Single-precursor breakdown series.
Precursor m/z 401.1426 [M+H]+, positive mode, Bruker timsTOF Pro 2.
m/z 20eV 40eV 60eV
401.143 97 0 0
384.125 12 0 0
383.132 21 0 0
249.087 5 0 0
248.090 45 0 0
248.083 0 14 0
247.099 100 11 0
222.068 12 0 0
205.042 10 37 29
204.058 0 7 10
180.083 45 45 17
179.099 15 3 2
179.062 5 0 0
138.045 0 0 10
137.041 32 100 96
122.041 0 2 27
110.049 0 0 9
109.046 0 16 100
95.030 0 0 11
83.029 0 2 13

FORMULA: C20H18F2N4O3
SMILES: Cc1ccc(C(=O)NCCNC(=O)c2nn(-c3ccc(F)cc3)cc2O)cc1F
